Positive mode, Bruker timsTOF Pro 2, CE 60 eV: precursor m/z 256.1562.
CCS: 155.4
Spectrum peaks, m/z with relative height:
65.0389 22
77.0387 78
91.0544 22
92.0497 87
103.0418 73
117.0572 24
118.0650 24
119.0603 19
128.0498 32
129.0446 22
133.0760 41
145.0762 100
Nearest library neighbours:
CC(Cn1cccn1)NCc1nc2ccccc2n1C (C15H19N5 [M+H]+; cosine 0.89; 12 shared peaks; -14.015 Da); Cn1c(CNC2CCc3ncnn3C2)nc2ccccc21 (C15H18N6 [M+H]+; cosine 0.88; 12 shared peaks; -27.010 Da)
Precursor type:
[M+H]+
Monoisotopic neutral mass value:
255.1484
Which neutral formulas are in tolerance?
C14H17N5 (+2.1 ppm), C11H18FN5O (-2.4 ppm), C8H19F2N5O2 (-6.9 ppm), C11H23F2NOS (+8.2 ppm), C9H23FN3O2P (-8.9 ppm); 9 CHNOPSFCl formulas within 10 ppm
Molecular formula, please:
C14H17N5
Characteristic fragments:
77.0387 = phenyl
Connectivity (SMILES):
C(NCCn1cccn1)c1nc2ccccc2n1C
